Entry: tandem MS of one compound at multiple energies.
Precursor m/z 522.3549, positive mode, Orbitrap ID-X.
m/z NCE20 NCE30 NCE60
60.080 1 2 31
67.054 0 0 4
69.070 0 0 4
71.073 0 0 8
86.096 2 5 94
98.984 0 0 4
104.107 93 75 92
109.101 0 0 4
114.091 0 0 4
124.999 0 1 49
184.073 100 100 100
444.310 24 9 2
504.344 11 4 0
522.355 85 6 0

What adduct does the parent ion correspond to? [M]+
Major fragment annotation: 504.344 C26H51NO6P+, 184.073 C5H15NO4P+, 124.999 C2H6O4P+, 104.107 C5H14NO+, 86.096 C5H12N+, 60.080 C3H10N+
Neutral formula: C26H53NO7P+
Molecule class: Lipids and lipid-like molecules > Glycerophospholipids
In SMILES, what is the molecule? CCCCCCCCC=CCCCCCCCC(=O)OCC(O)COP(=O)(O)OCC[N+](C)(C)C
Name: 1-Oleoylglycerophosphocholine
